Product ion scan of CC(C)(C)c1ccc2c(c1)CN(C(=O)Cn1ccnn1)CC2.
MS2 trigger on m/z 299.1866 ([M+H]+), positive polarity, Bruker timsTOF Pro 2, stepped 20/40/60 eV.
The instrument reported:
| m/z | rel. int. |
|---|---|
| 115.0548 | 4 |
| 117.0578 | 4 |
| 130.0658 | 12 |
| 132.0813 | 24 |
| 144.0813 | 5 |
| 146.0986 | 11 |
| 158.0970 | 10 |
| 170.0972 | 4 |
| 171.1047 | 4 |
| 172.1128 | 22 |
| 173.1202 | 16 |
| 186.1282 | 12 |
| 188.1443 | 92 |
| 202.1600 | 63 |
| 214.1228 | 4 |
| 215.1278 | 4 |
| 230.1544 | 23 |
| 271.1807 | 6 |
| 299.1874 | 100 |
CCS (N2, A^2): 186.3
